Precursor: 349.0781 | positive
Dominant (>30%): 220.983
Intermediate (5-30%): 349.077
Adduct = [M+H]+
Candidate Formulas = C13H10F2N8S (-2.6 ppm), C17H17ClN2O2S (+2.6 ppm), C15H13F5N2S (-3.3 ppm), C10H19F2N2O5PS (-3.5 ppm); 117 CHNOPSFCl formulas within 10 ppm
Formula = C17H17ClN2O2S
Groups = amide, lactam, benzene ring, thiophene, aryl chloride
Smiles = CCN(C(=O)c1csc(-c2ccc(Cl)cc2)c1)C1CCNC1=O
Instrument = Bruker timsTOF Pro 2
Collision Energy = 20 eV
Ccs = 185.7
